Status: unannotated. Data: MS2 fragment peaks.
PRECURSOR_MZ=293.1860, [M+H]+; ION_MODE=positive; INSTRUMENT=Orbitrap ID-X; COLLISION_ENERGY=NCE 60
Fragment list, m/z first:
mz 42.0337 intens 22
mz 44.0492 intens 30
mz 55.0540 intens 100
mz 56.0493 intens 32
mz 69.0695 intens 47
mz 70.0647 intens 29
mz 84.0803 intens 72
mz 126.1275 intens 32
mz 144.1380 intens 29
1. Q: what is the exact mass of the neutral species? 292.1787
2. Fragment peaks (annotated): 144.1380 C8H18NO+, 126.1275 C8H16N+, 84.0803 C5H10N+, 70.0647 C4H8N+, 69.0695 C5H9+, 56.0493 C3H6N+, 55.0540 C4H7+, 44.0492 C2H6N+
3. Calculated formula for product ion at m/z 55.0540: C4H7+
4. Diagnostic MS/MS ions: 84.0803 = tetrahydropyridinium (piperidine type)
5. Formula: C16H24N2O3
6. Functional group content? alcohol; methoxy; urea; benzene ring; piperidine
7. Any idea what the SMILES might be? C(C)C1(CO)CCN(C(=O)Nc2cccc(OC)c2)CC1
